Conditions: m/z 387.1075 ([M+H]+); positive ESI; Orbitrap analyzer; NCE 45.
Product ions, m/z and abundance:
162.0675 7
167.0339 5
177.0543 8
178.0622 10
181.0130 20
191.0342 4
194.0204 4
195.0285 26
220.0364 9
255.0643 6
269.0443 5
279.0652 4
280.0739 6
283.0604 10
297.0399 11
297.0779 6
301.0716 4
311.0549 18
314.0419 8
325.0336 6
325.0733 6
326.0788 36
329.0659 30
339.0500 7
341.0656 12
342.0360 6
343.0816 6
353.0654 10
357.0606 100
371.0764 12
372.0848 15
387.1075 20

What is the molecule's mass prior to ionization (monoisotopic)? 386.1002. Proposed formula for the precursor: C20H19O8+. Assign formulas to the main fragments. 357.0606 C18H13O8+, 329.0659 C17H13O7+, 326.0788 C18H14O6+. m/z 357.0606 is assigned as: C18H13O8+. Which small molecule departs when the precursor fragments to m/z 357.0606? C2H6. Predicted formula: C20H18O8. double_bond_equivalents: 12. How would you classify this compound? Phenylpropanoids and polyketides > Isoflavonoids > O-methylated isoflavonoids. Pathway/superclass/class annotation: Shikimates and Phenylpropanoids / Isoflavonoids. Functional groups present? methoxy, benzene ring. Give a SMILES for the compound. COc1cc(-c2coc3cc4c(c(OC)c3c2=O)OCO4)cc(OC)c1OC. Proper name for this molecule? Irisflorentin.
